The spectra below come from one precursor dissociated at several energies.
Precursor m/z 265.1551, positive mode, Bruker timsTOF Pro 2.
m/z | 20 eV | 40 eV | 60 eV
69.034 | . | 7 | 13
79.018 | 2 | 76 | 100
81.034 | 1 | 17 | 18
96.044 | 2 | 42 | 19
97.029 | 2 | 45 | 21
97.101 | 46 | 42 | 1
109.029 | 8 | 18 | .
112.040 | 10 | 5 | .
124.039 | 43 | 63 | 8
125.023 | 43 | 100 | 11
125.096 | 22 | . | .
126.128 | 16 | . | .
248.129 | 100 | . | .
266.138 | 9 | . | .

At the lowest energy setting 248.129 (C14H18NO3+) is the base peak; at the highest, 79.018 (C5H3O+) is.
Ion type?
[M+H]+
Elemental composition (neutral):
C14H20N2O3
Structure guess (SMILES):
NC(=O)c1ccc(CNC(=O)C2CCCCCC2)o1
